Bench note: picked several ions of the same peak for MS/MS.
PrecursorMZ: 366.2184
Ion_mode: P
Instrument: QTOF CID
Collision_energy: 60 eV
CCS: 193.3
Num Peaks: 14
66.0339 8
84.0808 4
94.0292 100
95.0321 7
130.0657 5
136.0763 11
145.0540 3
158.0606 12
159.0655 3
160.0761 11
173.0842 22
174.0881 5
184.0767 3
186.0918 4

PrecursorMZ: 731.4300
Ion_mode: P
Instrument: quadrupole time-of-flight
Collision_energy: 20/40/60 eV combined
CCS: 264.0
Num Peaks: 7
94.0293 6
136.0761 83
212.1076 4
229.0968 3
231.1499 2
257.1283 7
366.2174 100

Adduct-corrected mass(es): 365.2111 from 366.2184 as [M+H]+, 365.2114 from 731.4300 as [2M+H]+.
1. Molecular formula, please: C22H27N3O2
2. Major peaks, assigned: from the [M+H]+ precursor, 173.0842 C11H11NO+, 160.0761 C10H10NO+, 158.0606 C10H8NO+, 136.0763 C8H10NO+, 94.0292 C5H4NO+
3. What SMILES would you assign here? COc1ccc2[nH]cc(C3CCN(C(=O)c4cccn4C(C)C)CC3)c2c1
